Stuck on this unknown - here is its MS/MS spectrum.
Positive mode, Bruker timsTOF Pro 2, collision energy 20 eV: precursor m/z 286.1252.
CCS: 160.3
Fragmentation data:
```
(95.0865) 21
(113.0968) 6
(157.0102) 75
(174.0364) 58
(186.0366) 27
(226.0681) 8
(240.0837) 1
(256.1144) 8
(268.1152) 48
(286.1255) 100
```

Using [M+H]+, the arithmetic 286.1252 - 1.0073 gives 285.1179 Da for M.
Accurate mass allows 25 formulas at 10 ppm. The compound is C14H17F2NO3 (+1.0 ppm, 6 rings plus double bonds).
Sub-formulas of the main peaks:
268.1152 C14H16F2NO2+, loss of water (H2O)
186.0366 C8H6F2NO2+, loss of C6H12O
174.0364 C7H6F2NO2+, loss of C7H12O
157.0102 C7H3F2O2+, loss of C7H15NO
95.0865 C7H11+, loss of C7H7F2NO3
Annotation: O=C(NCCC1CCCCO1)c1c(F)ccc(O)c1F, C14H17F2NO3
